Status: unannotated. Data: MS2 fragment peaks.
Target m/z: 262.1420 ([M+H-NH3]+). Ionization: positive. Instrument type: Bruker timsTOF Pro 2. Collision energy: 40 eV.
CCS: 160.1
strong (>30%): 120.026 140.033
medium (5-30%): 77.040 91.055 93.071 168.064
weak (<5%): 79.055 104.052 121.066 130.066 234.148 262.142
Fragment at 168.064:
C6H9F3NO+
Give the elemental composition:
C13H21F3N2O
Anyone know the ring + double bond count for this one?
3
Contained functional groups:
amide, primary amine, trifluoromethyl
Putative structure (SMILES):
CCN(CCC(F)(F)F)C(=O)C1CC2CC(N)C2C1
Annotated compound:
rac-(1R,5R,6S)-6-amino-N-ethyl-N-(3,3,3-trifluoropropyl)bicyclo[3.2.0]heptane-3-carboxamide
